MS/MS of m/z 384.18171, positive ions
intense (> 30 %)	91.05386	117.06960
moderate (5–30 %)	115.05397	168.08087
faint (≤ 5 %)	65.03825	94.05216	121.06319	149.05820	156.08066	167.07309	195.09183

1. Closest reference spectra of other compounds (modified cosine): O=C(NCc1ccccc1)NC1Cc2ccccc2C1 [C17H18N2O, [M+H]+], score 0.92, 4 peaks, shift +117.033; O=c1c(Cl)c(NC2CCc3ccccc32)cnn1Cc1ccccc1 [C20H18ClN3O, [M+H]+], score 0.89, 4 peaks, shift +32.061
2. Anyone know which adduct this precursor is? [M+H]+
3. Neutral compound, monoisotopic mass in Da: 383.1746
4. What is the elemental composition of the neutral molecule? C23H21N5O
5. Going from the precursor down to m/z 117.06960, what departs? C14H13N5O
6. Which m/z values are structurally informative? 91.05386 = benzyl/tropylium
7. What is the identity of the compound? 1-benzyl-N-(2,3-dihydro-1H-inden-1-yl)-5-(1H-pyrrol-1-yl)-1H-1,2,3-triazole-4-carboxamide
8. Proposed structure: O=C(NC1CCc2ccccc21)c1nnn(Cc2ccccc2)c1-n1cccc1
9. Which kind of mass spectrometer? Orbitrap ID-X
10. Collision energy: 60% (normalized)
